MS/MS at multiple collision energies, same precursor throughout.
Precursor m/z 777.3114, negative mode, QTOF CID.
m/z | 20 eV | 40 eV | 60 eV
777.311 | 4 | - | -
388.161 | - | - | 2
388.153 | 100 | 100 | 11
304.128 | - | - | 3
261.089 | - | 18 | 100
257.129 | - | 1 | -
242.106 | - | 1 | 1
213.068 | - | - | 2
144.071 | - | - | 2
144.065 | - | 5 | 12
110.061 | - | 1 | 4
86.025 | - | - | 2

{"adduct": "[2M-H]-", "formula": "C19H23N3O6", "smiles": "CCOc1ccc(-c2noc(CCC(=O)N3CCOC(CC(=O)O)C3)n2)cc1"}
